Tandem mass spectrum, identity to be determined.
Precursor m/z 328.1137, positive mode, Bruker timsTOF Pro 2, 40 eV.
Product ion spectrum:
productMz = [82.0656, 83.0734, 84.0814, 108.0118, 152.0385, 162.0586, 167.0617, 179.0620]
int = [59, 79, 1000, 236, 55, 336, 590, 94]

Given [M+H]+, one obtains M = 328.1137 - 1.0073 = 327.1064 Da.
Of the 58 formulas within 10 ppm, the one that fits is C14H18FN3O3S (+3.5 ppm, RDBE 7).
Fragments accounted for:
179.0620 C9H8FN2O+, loss of C5H11NO2S
167.0617 C8H8FN2O+, loss of C6H11NO2S
162.0586 C6H12NO2S+, loss of C8H7FN2O
108.0118 C2H6NO2S+, loss of C12H13FN2O
84.0814 C5H10N+, loss of C9H9FN2O3S; tetrahydropyridinium (piperidine type)
83.0734 C5H9N+, loss of C9H10FN2O3S
82.0656 C5H8N+, loss of C9H11FN2O3S
Annotated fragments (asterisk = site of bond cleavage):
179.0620 *C(*)N(C)c1nc2c(F)cccc2o1
167.0617 *N(C)c1nc2c(F)cccc2o1
162.0586 *C1CCN(S(C)(=O)=O)CC1
84.0814 *C1CCN(*)CC1
We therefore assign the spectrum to CN(c1nc2c(F)cccc2o1)C1CCN(S(C)(=O)=O)CC1, a compound of formula C14H18FN3O3S.
